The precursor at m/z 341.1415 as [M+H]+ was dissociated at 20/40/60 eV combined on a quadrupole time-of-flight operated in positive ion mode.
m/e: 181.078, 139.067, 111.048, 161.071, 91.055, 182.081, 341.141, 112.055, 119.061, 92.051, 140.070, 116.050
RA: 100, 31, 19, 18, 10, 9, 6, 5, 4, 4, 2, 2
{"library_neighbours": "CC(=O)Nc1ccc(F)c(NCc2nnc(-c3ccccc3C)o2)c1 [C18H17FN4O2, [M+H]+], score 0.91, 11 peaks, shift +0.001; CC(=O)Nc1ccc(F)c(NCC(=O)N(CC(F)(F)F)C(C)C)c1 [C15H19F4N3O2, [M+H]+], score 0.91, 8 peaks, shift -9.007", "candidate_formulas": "C20H21ClN2O (-0.1 ppm), C18H17FN4O2 (+2.0 ppm), C10H24N6O3S2 (-2.7 ppm), C20H20O5 (+9.3 ppm); 63 CHNOPSFCl formulas within 10 ppm", "formula": "C18H17FN4O2", "fragments": "181.078 C9H10FN2O+; 161.071 C9H9N2O+; 139.067 C7H8FN2+; 119.061 C7H7N2+; 111.048 C6H6FN+; 91.055 C7H7+", "smiles": "CC(=O)Nc1ccc(F)c(NCc2nnc(Cc3ccccc3)o2)c1", "name": "N-(3-{[(5-benzyl-1,3,4-oxadiazol-2-yl)methyl]amino}-4-fluorophenyl)acetamide"}
